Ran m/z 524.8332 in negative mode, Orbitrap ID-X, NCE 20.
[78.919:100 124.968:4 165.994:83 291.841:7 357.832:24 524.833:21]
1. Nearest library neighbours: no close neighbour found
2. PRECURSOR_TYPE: [M-H]-
3. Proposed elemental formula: C13H6Br2F6N2O2S
4. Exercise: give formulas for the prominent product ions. 357.832 C8HBr2F3NO2-; 165.994 C5H3F3NS-; 78.919 Br-
5. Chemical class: Organoheterocyclic compounds > Azoles > Thiazoles
6. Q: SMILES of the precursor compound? O=C(Nc1c(Br)cc(OC(F)(F)F)cc1Br)c1sc(C)nc1C(F)(F)F
7. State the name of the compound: Thifluzamide
